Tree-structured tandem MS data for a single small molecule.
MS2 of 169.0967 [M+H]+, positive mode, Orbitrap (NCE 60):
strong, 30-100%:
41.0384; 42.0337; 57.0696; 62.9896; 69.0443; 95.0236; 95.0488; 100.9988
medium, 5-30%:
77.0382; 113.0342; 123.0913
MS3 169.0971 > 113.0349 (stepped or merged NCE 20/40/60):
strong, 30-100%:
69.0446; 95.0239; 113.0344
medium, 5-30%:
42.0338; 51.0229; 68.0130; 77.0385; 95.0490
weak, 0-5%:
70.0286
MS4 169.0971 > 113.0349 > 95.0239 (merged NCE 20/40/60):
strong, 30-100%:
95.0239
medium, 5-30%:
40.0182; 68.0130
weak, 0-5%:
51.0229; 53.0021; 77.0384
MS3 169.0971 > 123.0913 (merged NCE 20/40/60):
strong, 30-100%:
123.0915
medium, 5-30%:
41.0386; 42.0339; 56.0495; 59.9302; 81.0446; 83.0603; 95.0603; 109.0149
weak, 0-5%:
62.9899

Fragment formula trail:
C8H13N2O2+ -(C4H8)-> C4H5N2O2+ -(H2O)-> C4H3N2O+
C8H13N2O2+ -(CH2O2)-> C7H11N2+
Proposed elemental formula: C8H12N2O2
What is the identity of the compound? 1-Isobutyl-1H-pyrazole-4-carboxylic acid
Elucidated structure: CC(C)Cn1cc(C(=O)O)cn1
